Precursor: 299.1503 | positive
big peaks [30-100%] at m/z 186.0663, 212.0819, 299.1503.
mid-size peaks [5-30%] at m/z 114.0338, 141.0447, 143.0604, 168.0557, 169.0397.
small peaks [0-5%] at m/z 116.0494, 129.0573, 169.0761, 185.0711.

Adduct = [M+H]+
Neutral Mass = 298.1430
Formula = C16H18N4O2
Fragments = 212.0819 C12H10N3O+; 186.0663 C10H8N3O+; 169.0397 C10H5N2O+; 168.0557 C10H6N3+
Smiles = O=c1c2[nH]c3ccccc3c2cnn1CCN1CCOCC1
Instrument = Orbitrap ID-X, MSn scans merged into one pseudo-MS2
Collision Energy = NCE 15/20/30/40/60 merged
